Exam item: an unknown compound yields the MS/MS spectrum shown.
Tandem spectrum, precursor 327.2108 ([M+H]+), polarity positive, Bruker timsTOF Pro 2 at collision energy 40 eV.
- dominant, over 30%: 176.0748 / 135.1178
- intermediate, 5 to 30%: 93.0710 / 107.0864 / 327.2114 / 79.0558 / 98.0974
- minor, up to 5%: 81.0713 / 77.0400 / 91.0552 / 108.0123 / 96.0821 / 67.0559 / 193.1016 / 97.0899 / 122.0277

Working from [M+H]+: M = 327.2108 - 1.0073 = 326.2035 Da.
Of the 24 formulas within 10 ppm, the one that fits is C17H30N2O2S (+2.2 ppm, RDBE 4).
Product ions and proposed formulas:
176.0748 C7H14NO2S+, loss of C10H17N
135.1178 C10H15+, loss of C7H16N2O2S
107.0864 C8H11+, loss of C9H20N2O2S
98.0974 C6H12N+, loss of C11H19NO2S
93.0710 C7H9+, loss of C10H22N2O2S
81.0713 C6H9+, loss of C11H22N2O2S
79.0558 C6H7+, loss of C11H24N2O2S
So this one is N-[(1-methanesulfonylpiperidin-4-yl)methyl]tricyclo[5.2.1.0,2,6]decan-8-amine, C17H30N2O2S, with SMILES CS(=O)(=O)N1CCC(CNC2CC3CC2C2CCCC32)CC1.
